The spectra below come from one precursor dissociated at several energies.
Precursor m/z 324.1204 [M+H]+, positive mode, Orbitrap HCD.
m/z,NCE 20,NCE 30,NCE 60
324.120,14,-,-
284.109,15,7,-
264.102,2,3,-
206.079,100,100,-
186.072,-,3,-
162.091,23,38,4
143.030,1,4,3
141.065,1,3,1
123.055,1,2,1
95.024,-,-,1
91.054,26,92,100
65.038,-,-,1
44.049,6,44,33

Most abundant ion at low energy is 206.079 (C9H11F3NO+); at high energy it is 91.054 (C7H7+).
1. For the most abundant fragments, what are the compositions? 284.109 C17H15FNO2+, 206.079 C9H11F3NO+, 162.091 C10H12NO+, 91.054 C7H7+, 44.049 C2H6N+
2. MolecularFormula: C17H16F3NO2
3. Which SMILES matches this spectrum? O=C(Cc1ccccc1)NCCOc1cccc(C(F)(F)F)c1
